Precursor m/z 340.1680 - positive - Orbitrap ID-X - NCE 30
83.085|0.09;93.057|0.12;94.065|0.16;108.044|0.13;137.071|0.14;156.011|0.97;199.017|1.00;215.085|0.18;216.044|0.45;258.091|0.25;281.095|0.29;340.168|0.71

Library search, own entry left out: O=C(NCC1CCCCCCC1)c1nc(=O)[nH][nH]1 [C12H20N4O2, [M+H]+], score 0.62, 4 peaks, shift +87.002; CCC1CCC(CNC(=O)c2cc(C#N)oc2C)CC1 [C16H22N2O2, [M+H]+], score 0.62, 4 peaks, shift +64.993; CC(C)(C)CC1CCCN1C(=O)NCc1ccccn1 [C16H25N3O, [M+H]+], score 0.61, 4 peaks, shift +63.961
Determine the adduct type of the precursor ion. [M+H]+
State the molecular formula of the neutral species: C16H25N3O3S
Label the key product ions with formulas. 216.044 C7H10N3O3S+, 199.017 C7H7N2O3S+, 156.011 C6H6NO2S+
Compound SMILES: CC(C)NS(=O)(=O)c1ccc(NC(=O)NC2CCCCC2)cc1
Identify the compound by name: 4-{[(cyclohexylamino)carbonyl]amino}-N-isopropylbenzenesulfonamide
